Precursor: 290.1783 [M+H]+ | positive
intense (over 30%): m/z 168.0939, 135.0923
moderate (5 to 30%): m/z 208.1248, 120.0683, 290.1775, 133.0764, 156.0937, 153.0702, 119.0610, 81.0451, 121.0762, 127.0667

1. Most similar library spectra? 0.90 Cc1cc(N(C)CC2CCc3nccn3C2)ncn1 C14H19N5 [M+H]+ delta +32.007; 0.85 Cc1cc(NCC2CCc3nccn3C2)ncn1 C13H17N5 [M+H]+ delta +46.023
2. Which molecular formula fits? C15H20FN5
3. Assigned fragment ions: 208.1248 C11H15FN3+, 168.0939 C8H11FN3+, 135.0923 C8H11N2+
4. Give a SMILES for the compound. CCc1ncnc(N(C)CC2CCc3nccn3C2)c1F
5. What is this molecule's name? 6-ethyl-5-fluoro-N-({5H,6H,7H,8H-imidazo[1,2-a]pyridin-6-yl}methyl)-N-methylpyrimidin-4-amine
6. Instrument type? Bruker timsTOF Pro 2
7. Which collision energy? 40 eV
8. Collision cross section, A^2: 168.3
